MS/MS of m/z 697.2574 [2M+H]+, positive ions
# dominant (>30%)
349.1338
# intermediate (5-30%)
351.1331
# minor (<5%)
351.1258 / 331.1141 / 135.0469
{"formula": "C16H20N4O3S", "rdbe": "9", "smiles": "C1COCCN1c1nnc(SCc2cccc(C(=O)O)c2)n1CC", "instrument": "Bruker timsTOF Pro 2", "collision_energy": "40 eV", "ccs": "241.4"}
